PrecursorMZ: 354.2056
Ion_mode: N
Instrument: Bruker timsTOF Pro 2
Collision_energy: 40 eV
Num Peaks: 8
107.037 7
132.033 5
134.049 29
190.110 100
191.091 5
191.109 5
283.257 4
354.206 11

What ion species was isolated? [M-H]-. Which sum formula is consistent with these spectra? C18H25N7O. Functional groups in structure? aniline nitrogen; imidazole; pyrazole; pyrimidine. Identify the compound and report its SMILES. C1CCC(Nc2ncnc3c2cnn3C(C)(C)C)C(c2nccn2C)O1.
